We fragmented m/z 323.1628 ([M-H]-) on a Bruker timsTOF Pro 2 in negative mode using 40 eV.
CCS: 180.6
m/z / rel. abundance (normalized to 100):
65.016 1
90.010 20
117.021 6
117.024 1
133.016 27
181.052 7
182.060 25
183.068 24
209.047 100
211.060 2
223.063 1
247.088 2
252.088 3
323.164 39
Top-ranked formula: C17H20N6O. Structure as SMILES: CN1CCN(CC(=O)Nc2c(C#N)cnn2-c2ccccc2)CC1.
